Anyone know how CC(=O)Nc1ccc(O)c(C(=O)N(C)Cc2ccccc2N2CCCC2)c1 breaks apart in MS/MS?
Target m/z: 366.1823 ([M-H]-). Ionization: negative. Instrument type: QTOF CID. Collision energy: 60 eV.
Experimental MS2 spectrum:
106.0298   12; 107.0383   100; 120.0448   5; 121.0519   14;
133.0397   6; 134.0253   25; 148.0402   7; 149.0490   65;
150.0561   84; 175.0506   7; 178.0512   7
Collision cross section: 194.0
